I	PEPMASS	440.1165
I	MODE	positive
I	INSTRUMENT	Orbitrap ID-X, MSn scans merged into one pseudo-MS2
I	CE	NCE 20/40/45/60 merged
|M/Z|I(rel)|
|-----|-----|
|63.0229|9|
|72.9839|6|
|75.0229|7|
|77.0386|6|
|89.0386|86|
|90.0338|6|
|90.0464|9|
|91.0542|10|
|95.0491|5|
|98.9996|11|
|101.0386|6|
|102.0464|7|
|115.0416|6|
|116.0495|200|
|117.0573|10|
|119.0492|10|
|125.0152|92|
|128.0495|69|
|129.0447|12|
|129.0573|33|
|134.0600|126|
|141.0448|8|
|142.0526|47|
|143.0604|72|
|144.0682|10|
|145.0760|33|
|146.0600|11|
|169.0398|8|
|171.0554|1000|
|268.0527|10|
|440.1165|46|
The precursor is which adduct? [M+H]+
Neutral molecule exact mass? 439.1088
What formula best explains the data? C26H18ClN3O2
Determine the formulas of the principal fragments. 171.0554 C10H7N2O+; 145.0760 C9H9N2+; 143.0604 C9H7N2+; 142.0526 C9H6N2+; 128.0495 C9H6N+; 125.0152 C7H6Cl+; 116.0495 C8H6N+; 89.0386 C7H5+
Which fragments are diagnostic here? 125.0152 = chlorobenzyl
Rings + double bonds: 19
Resolved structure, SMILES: O=C(Nc1ccc2ncccc2c1)C(=O)c1cn(Cc2ccc(Cl)cc2)c2ccccc12
Identity: Entasobulin
